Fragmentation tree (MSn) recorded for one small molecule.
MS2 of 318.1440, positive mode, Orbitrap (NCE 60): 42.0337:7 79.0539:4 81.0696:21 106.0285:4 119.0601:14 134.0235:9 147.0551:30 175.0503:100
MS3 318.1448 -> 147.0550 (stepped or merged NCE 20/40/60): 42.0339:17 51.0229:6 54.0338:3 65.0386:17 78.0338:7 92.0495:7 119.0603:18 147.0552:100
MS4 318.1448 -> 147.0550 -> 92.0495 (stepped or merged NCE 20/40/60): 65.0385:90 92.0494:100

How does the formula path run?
C16H20N3O4+ -(C8H13NO3)-> C8H7N2O+ -(C2HNO)-> C6H6N+
adduct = [M+H]+
formula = C16H19N3O4
smiles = Cn1cc(C(=O)NC2CCC(C(=O)O)CC2)c(-c2ccco2)n1
